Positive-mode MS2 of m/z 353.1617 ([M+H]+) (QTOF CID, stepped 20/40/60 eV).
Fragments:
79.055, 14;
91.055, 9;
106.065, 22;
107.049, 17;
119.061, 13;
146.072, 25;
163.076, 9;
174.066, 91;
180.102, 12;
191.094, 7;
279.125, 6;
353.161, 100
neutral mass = 352.1535
precursor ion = C19H21N4O3+
formula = C19H20N4O3
rdbe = 12
smiles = Cc1cc2ncc(C(=O)NC(c3ccccc3)C(C)C(=O)O)c(C)n2n1
